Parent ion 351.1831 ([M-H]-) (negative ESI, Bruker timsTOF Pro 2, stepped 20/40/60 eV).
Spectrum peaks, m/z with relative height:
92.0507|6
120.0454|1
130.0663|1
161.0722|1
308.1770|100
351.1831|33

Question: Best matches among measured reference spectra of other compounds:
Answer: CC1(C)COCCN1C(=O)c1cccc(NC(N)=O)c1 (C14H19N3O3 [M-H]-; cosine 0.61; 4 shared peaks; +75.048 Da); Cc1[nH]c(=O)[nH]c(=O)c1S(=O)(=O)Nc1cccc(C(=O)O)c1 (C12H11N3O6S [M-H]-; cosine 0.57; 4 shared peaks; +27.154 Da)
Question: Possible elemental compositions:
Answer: C20H24N4O2 (+1.3 ppm), C17H25FN4O3 (-2.0 ppm), C17H28N4O2S (-8.3 ppm); 40 CHNOPSFCl formulas within 10 ppm
Question: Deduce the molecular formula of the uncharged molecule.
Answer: C20H24N4O2
Question: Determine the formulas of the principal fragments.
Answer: 308.1770 C19H22N3O-; 92.0507 C6H6N-
Question: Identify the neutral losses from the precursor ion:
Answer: CHNO (isocyanic acid) to 308.1770
Question: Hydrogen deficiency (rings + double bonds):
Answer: 11
Question: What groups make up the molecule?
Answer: amide; aniline nitrogen; urea; benzene ring; piperazine
Question: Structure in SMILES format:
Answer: Cc1cccc(N2CCN(C(=O)c3ccc(NC(N)=O)cc3)CC2)c1C
